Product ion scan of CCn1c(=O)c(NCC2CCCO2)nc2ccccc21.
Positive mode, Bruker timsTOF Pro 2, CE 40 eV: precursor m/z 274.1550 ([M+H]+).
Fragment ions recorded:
Peak	Product m/z	Int.	annotation
1	67.055	76	C5H7+
2	85.066	184	C5H9O+
3	144.056	278	C8H6N3+
4	147.056	87	C8H7N2O+
5	162.067	999	C8H8N3O+
6	174.067	185	C9H8N3O+
7	190.098	539	C10H12N3O+
8	202.098	276	C11H12N3O+
CCS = 162.4
